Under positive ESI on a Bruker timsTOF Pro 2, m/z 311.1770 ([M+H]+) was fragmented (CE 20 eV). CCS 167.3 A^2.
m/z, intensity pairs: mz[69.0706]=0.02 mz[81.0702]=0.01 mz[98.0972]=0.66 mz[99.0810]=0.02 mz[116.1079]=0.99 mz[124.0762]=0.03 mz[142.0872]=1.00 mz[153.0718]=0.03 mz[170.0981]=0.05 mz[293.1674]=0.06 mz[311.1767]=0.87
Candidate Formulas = C16H23FN2O3 (+1.5 ppm), C14H25F3N2S (+2.2 ppm), C16H26ClF3 (+7.1 ppm), C24H22 (-7.8 ppm); 25 CHNOPSFCl formulas within 10 ppm
Formula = C16H23FN2O3
Precursor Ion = C16H24FN2O3+
Smiles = COc1cc(CCNC(=O)N2CCC(C(C)O)C2)ccc1F
